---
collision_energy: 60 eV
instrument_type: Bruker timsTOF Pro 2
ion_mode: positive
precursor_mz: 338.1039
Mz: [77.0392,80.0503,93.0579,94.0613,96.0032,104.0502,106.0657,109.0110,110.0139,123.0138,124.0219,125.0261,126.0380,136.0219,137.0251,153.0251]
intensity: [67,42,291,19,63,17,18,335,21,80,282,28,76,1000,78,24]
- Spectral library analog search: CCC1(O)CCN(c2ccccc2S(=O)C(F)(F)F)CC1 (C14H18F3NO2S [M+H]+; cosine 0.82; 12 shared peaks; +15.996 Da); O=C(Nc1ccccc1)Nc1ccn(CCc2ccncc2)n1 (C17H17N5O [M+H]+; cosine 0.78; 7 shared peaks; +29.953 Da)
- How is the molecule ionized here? [M+H]+
- Provide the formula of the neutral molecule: C14H18F3NO3S
- Key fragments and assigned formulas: 136.0219 C7H6NS+; 124.0219 C6H6NS+; 109.0110 C6H5S+
- Compound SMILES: O=S(c1ccccc1NCC1(CO)CCOCC1)C(F)(F)F
